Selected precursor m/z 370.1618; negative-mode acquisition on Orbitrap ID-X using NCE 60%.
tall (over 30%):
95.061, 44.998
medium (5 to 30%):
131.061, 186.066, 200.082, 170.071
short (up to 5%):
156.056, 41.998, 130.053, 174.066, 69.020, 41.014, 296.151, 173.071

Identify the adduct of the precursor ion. [M+HCOO]-
Give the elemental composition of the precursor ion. C17H20N7O3-
Note: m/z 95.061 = C5H7N2-
Precursor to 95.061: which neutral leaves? C12H13N5O3
Chemical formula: C16H19N7O
How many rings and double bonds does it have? 11
Structure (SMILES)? Cc1cc(C)n(CCNC(=O)c2ccc(C)c(-n3cnnn3)c2)n1
Known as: EiM08-40251
